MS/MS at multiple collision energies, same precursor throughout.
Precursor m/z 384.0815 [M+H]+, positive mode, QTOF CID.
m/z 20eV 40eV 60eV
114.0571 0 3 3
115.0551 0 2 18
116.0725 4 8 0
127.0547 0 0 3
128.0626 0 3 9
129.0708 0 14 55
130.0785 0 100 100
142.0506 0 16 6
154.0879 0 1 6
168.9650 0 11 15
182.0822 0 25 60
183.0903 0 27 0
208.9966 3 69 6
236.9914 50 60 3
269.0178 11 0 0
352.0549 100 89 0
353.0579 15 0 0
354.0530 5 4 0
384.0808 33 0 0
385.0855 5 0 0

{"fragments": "352.0549 C16H19BrNO3+, 269.0178 C12H14BrO2+, 236.9914 C11H10BrO+, 208.9966 C10H10Br+, 183.0903 C9H13NO3+, 182.0822 C9H12NO3+, 168.9650 C7H6Br+, 142.0506 C6H8NO3+", "formula": "C17H22BrNO4", "smiles": "COCCC(Cc1cccc(Br)c1)C(=O)N1CCC(C(=O)O)C1"}
